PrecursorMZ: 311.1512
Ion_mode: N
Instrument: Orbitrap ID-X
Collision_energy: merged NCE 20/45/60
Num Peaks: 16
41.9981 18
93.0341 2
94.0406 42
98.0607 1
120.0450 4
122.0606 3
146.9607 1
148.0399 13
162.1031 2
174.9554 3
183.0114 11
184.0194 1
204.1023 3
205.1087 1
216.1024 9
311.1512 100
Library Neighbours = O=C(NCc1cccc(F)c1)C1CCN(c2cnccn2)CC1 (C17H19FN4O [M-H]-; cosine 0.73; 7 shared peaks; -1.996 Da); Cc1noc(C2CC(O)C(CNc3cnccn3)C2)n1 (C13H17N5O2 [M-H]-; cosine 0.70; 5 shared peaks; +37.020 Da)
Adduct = [M-H]-
Candidate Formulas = C13H25FO7 (+0.1 ppm), C17H20N4O2 (-0.5 ppm), C8H22FN8O2P (-0.8 ppm), C12H21ClN8 (+2.3 ppm); 17 CHNOPSFCl formulas within 5 ppm
Formula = C17H20N4O2
Diagnostic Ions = 41.9981 = cyanate
Groups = amide, phenol, benzene ring, piperidine
Smiles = C1CN(c2cnccn2)CCC1C(=O)NCc1cccc(O)c1
